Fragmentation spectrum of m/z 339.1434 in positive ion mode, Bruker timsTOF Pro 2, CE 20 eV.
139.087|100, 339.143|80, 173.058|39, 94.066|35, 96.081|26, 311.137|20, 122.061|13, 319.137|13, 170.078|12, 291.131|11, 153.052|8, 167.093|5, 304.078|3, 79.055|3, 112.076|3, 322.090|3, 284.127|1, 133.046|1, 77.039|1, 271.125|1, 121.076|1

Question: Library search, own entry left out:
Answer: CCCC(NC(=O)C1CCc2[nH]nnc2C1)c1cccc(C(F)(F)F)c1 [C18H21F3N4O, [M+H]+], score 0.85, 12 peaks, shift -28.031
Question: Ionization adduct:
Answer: [M+H]+
Question: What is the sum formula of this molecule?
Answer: C16H17F3N4O
Question: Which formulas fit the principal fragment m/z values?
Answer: 319.137 C16H17F2N4O+, 173.058 C9H8F3+, 170.078 C9H10F2N+, 167.093 C7H11N4O+, 153.052 C9H7F2+, 96.081 C6H10N+, 94.066 C6H8N+
Question: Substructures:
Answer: amide, benzene ring, trifluoromethyl
Question: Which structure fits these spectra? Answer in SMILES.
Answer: CC(NC(=O)C1CCc2[nH]nnc2C1)c1ccc(C(F)(F)F)cc1
